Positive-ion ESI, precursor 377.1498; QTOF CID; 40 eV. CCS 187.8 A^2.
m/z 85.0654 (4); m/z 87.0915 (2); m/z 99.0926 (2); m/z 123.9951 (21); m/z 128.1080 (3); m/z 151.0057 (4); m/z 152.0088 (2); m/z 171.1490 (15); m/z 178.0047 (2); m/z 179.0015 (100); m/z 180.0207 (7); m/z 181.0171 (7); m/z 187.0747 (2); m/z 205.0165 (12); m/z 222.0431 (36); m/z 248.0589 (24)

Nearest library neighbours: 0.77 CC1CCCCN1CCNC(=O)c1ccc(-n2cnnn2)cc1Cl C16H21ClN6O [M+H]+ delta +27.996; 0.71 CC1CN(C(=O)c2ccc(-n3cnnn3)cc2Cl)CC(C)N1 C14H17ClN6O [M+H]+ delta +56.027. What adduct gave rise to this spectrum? [M+H]+. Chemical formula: C17H21ClN6O2. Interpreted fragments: 180.0207 C9H7ClNO+, 171.1490 C9H19N2O+, 123.9951 C6H3ClN+, 85.0654 C5H9O+. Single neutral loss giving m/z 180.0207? C8H15N5O. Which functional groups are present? amide; tertiary amine; benzene ring; piperazine; aryl chloride. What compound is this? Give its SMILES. O=C(c1cc(Cl)ccc1-n1cnnn1)N1CCN(CC2CCCO2)CC1. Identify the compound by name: 1-[5-chloro-2-(1H-1,2,3,4-tetrazol-1-yl)benzoyl]-4-[(oxolan-2-yl)methyl]piperazine.
